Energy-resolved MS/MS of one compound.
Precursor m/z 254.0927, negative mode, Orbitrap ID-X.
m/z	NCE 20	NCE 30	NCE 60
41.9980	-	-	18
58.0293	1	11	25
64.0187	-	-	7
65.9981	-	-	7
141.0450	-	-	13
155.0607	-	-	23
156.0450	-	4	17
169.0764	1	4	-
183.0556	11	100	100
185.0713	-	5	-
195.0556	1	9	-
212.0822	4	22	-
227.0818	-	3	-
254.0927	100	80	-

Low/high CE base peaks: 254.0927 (C14H12N3O2-) / 183.0556 (C11H7N2O-).
Adduct	[M-H]-
Fragments	212.0822 C12H10N3O-; 183.0556 C11H7N2O-; 156.0450 C10H6NO-; 155.0607 C10H7N2-; 141.0450 C9H5N2-; 58.0293 C2H4NO-; 41.9980 CNO-
Formula	C14H13N3O2
Smiles	CC(=O)N1CC(C#N)C2(C1)C(=O)Nc1ccccc12
